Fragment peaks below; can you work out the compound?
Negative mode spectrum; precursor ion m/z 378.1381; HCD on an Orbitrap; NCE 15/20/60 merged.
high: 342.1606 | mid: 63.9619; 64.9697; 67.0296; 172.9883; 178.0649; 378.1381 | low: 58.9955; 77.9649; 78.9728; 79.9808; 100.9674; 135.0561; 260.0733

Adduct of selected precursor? [M+Cl]-
Based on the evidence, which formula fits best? C14H25N5O3S
Output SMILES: C1CN(C)CCN1S(=O)(=O)NC1CC(Cn2cccn2)CC1O
